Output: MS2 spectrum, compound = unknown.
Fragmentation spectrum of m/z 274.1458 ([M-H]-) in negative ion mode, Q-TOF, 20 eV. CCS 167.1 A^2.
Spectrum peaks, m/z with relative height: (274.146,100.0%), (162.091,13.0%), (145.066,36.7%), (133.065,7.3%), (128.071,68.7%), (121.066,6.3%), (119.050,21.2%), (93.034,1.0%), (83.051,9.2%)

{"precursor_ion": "C16H20NO3-", "formula": "C16H21NO3", "rdbe": "7", "smiles": "CC(NC(=O)C1(O)CCCC1)C1COc2ccccc21"}
